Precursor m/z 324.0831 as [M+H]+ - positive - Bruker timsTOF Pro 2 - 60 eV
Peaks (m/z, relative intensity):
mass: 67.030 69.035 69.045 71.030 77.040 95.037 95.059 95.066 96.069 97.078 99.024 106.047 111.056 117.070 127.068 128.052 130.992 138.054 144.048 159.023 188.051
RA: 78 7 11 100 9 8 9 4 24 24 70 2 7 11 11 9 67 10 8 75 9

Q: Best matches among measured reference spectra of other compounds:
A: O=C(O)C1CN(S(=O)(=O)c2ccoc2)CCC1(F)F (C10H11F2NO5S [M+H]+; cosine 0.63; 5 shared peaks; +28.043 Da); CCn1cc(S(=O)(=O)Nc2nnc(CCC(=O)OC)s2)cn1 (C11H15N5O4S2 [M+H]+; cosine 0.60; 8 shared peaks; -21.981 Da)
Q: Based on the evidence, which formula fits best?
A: C11H15F2N3O4S
Q: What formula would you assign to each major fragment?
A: 99.024 C5H4FO+; 97.078 C5H9N2+; 96.069 C5H8N2+; 71.030 C4H4F+; 69.045 C3H5N2+
Q: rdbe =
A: 5
Q: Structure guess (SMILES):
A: CCn1cc(S(=O)(=O)N2CCC(F)(F)C(C(=O)O)C2)cn1
